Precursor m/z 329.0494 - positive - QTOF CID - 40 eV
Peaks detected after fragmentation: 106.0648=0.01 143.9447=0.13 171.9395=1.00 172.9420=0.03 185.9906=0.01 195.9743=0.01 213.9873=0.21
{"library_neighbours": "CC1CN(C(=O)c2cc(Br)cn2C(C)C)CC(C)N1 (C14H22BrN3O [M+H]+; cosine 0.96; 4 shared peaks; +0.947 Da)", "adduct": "[M+H]+", "formula": "C13H17BrN2O3", "smiles": "C1CC1N(CC(=O)O)C(=O)c1cc(Br)cn1C(C)C"}
